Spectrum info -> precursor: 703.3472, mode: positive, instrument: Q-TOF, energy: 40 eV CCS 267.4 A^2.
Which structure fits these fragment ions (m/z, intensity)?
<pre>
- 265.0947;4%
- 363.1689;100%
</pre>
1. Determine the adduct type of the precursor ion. [2M+Na]+
2. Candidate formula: C20H24N2O3
3. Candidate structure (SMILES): CCCOc1nc2ccccc2cc1C(=O)N1CCC12CCOCC2
